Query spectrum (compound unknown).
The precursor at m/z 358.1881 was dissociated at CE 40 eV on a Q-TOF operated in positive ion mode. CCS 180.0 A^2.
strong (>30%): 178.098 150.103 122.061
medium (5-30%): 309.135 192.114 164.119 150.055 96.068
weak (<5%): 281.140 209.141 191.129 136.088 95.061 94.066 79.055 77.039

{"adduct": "[M+H]+", "formula": "C18H23N5O3", "groups": "amide; lactam; methoxy; pyridine; pyrazole", "smiles": "COc1cccc(CC(=O)NC2CCC(=O)N(C)C2c2ccnn2C)n1"}
